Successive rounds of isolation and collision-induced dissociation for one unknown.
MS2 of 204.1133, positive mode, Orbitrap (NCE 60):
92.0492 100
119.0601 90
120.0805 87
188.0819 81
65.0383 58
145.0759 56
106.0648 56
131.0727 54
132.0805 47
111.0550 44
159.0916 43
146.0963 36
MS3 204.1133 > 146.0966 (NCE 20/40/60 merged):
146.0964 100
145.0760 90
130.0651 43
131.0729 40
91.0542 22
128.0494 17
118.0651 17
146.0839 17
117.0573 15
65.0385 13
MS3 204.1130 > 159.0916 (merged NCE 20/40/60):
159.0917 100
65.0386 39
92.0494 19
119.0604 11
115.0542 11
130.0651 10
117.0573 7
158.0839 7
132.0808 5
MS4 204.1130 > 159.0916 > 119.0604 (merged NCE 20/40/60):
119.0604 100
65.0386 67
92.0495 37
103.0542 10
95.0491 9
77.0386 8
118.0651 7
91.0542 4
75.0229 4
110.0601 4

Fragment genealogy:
C11H14N3O+ -(CH2N2O)-> C10H12N+
C11H14N3O+ -(CH3NO)-> C10H11N2+ -(C3H4)-> C7H7N2+
Q: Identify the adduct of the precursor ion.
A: [M+H]+
Q: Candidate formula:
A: C11H13N3O
Q: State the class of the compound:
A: Benzene and substituted derivatives / Aniline and substituted anilines
Q: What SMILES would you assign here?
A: CC1CC(=O)NN=C1c1ccc(N)cc1
